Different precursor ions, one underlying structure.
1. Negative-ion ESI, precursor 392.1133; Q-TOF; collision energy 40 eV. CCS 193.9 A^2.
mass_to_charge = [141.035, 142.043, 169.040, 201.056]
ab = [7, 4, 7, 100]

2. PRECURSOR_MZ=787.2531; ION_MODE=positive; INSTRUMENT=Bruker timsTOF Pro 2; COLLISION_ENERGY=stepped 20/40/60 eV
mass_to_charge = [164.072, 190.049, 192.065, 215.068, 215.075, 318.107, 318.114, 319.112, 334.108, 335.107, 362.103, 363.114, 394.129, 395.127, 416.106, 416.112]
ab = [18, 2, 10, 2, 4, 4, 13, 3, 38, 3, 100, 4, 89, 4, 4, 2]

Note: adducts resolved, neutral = 393.1206 from 392.1133 as [M-H]-, 393.1229 from 787.2531 as [2M+H]+.
1. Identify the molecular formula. C22H19NO6
2. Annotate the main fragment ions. from the [M-H]- precursor, 201.056 C12H9O3-; 142.043 C10H6O-; 141.035 C10H5O-
3. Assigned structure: O(C)C(=O)c1ccc2ccccc2c1OCC(=O)Nc1ccc2c(c1)OCCO2
